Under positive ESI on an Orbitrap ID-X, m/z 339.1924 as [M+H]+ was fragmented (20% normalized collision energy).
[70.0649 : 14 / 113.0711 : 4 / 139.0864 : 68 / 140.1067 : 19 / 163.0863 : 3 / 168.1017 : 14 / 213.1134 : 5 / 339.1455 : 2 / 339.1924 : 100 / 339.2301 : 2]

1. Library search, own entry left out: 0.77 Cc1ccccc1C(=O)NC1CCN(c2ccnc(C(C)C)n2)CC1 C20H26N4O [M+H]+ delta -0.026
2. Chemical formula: C18H22N6O
3. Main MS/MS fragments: 213.1134 C12H13N4+; 139.0864 C7H11N2O+; 113.0711 C5H9N2O+
4. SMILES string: COCCn1cc(CNc2nc(-c3cccnc3)nc(C)c2C)cn1
